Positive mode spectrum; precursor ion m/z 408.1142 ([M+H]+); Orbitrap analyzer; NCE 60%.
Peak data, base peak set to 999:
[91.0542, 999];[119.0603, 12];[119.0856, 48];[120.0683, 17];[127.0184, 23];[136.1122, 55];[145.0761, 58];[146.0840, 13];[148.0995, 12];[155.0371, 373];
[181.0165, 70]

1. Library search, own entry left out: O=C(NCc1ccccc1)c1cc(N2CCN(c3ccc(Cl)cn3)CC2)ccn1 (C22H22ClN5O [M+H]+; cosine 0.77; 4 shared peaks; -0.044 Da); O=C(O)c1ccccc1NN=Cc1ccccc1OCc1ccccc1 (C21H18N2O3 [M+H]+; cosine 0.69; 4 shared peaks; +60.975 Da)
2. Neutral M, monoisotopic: 407.1070
3. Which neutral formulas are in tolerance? C12H21F3N3O7P (0.0 ppm), C19H22ClN3O3S (-0.3 ppm), C15H21NO12 (+1.3 ppm), C9H19F6N5O4S (+1.8 ppm), C21H23Cl2NO3 (+3.5 ppm); 90 CHNOPSFCl formulas within 5 ppm
4. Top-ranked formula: C19H22ClN3O3S
5. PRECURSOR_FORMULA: C19H23ClN3O3S+
6. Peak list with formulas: 181.0165 C8H6ClN2O+; 155.0371 C7H8ClN2+; 145.0761 C9H9N2+; 136.1122 C9H14N+; 119.0856 C9H11+; 91.0542 C7H7+
7. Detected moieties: aniline nitrogen; sulfonamide; urea; benzene ring; aryl chloride
8. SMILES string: O=C(NCCCc1ccccc1)Nc1ccc(Cl)c(N2CCCS2(=O)=O)c1
